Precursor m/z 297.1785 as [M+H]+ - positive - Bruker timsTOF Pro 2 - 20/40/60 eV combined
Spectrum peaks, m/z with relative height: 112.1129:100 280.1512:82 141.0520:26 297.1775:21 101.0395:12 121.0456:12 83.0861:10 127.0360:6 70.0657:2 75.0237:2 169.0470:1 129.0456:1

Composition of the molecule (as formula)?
C16H22F2N2O
Report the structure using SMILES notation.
CC1(C)CN(C(=O)CCc2cc(F)ccc2F)CCC1N
